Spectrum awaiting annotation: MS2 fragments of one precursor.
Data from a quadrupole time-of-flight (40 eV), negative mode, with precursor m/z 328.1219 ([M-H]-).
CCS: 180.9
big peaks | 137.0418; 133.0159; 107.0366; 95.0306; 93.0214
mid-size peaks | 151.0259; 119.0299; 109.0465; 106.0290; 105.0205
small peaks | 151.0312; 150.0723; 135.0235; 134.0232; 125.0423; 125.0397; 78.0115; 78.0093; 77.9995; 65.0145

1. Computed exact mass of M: 329.1288
2. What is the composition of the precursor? C16H15FN5O2-
3. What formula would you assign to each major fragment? 137.0418 C8H6FO-; 133.0159 C5HN4O-; 107.0366 C4H3N4-
4. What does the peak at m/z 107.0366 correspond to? C4H3N4-
5. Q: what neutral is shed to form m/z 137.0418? C8H9N5O
6. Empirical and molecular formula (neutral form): C16H16FN5O2
7. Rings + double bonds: 11
8. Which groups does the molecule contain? amide; nitrile; benzene ring; morpholine; aryl fluoride
9. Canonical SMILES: CC1CN(C(=O)Cn2cnc(C#N)n2)CC(c2ccc(F)cc2)O1
10. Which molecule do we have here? 1-{2-[2-(4-fluorophenyl)-6-methylmorpholin-4-yl]-2-oxoethyl}-1H-1,2,4-triazole-3-carbonitrile
